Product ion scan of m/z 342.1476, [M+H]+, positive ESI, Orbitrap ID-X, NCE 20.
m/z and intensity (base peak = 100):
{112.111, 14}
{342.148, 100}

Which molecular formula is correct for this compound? C15H23N3O4S
Deduce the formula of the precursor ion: C15H24N3O4S+
Product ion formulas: 112.111 C7H14N+
Sum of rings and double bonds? 6
Class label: Benzenesulfonamides
Which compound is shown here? Levosulpiride
Structure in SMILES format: CCN1CCCC1CNC(=O)c1cc(S(N)(=O)=O)ccc1OC
